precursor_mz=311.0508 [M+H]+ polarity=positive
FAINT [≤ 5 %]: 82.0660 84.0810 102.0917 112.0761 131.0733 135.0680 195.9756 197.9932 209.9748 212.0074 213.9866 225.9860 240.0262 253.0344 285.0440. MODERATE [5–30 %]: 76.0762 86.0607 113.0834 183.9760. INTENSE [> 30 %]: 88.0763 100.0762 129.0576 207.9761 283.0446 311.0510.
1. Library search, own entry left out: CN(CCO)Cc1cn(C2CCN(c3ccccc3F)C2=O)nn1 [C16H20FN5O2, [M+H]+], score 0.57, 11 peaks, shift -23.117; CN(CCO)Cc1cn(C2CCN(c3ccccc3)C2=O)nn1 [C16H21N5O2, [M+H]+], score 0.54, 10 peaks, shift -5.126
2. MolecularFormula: C12H15BrN4O
3. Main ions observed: 113.0834 C4H9N4+; 88.0763 C4H10NO+; 86.0607 C4H8NO+; 76.0762 C3H10NO+
4. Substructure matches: alcohol; tertiary amine; benzene ring; aryl bromide
5. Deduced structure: CN(CCO)Cc1cn(-c2ccc(Br)cc2)nn1
6. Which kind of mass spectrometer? Bruker timsTOF Pro 2
7. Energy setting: 20 eV
8. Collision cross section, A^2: 169.6
